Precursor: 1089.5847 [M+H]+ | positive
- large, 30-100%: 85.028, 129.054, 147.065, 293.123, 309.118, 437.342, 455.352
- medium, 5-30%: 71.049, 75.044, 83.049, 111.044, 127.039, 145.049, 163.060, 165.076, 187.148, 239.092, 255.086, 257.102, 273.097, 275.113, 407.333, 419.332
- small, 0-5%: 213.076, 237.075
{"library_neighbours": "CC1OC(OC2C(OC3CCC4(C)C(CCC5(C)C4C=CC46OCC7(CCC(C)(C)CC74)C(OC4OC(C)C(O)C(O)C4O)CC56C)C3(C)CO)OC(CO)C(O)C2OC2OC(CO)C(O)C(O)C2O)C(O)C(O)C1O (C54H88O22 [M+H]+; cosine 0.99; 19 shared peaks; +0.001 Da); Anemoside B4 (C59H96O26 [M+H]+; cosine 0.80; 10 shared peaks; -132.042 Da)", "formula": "C54H88O22", "fragments": "455.352 C30H47O3+; 437.342 C30H45O2+; 309.118 C12H21O9+; 147.065 C6H11O4+; 129.054 C6H9O3+", "class": "Terpene glycosides", "groups": "alcohol; glycoside", "smiles": "CC1OC(OC2C(CO)OC(OC3C(O)C(CO)OC(OC4CCC5(C)C(CCC6(C)C5C=CC57OCC8(CCC(C)(C)CC85)C(O)CC67C)C4(C)CO)C3OC3OC(C)C(O)C(O)C3O)C(O)C2O)C(O)C(O)C1O", "instrument": "Orbitrap ID-X", "collision_energy": "NCE 20%"}
